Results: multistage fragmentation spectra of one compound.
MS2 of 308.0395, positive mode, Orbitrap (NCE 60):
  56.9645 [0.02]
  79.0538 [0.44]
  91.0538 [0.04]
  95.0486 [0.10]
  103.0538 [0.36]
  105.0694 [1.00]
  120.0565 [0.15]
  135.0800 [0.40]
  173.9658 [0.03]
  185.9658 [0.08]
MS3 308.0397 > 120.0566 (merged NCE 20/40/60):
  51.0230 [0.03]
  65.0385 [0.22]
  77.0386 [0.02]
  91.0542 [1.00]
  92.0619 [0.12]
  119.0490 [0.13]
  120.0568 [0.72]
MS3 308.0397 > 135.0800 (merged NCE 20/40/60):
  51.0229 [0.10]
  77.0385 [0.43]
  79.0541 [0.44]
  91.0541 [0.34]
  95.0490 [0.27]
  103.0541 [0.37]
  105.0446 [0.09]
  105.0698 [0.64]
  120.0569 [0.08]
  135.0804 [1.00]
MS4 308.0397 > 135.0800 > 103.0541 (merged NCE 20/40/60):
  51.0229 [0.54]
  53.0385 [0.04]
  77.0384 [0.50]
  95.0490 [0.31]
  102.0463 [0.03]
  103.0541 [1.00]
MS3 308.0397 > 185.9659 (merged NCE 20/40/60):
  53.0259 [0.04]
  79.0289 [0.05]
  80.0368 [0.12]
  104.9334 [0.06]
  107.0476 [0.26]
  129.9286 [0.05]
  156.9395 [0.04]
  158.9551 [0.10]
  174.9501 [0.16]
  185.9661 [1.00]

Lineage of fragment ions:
C13H15BrN3O+ -(C7H9BrO)-> C6H6N3+
C13H15BrN3O+ -(C4H4BrN3)-> C9H11O+ -(CH4O)-> C8H7+
C13H15BrN3O+ -(C8H10O)-> C5H5BrN3+
Which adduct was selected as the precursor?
[M+H]+
Chemical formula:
C13H14BrN3O
Give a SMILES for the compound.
c1(NCCc2cccc(OC)c2)ncc(Br)cn1
